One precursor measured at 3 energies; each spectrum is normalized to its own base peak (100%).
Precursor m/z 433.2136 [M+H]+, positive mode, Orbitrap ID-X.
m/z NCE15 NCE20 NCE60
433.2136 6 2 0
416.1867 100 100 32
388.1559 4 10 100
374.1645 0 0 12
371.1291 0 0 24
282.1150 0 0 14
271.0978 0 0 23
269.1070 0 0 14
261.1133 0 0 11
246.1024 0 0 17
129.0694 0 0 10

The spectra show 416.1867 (C27H22N5+) as the strongest signal at low energy, with 388.1559 (C25H18N5+) taking its place at high energy.
{"formula": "C27H24N6", "smiles": "Nc1ncccc1-c1nc2ccc(-c3ccccc3)nc2n1-c1ccc(C2(N)CCC2)cc1", "name": "miransertib"}
